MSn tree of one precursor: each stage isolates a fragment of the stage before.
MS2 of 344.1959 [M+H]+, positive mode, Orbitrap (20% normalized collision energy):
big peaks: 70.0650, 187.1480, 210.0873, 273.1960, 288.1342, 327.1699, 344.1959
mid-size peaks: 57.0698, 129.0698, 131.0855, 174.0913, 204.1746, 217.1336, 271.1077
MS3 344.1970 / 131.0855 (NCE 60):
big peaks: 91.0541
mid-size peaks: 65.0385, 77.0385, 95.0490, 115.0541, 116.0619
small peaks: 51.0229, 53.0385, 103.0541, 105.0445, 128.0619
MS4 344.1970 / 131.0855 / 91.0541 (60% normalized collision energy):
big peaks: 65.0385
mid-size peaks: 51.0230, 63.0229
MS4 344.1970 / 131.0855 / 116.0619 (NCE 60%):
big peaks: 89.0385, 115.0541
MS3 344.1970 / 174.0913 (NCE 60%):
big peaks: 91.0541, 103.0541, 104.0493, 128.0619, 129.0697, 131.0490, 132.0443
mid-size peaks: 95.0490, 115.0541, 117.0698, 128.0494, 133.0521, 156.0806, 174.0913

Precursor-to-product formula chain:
C19H26N3O3+, minus C9H15N3O3 gives C10H11+, minus C3H4 gives C7H7+
C19H26N3O3+, minus C9H15N3O3 gives C10H11+, minus CH3 gives C9H8+
C19H26N3O3+, minus C8H14N2O2 gives C11H12NO+
{"formula": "C19H25N3O3", "smiles": "CC(C)(C)c1ccc(C2CCCN2C(=O)CC2NC(=O)NC2=O)cc1"}
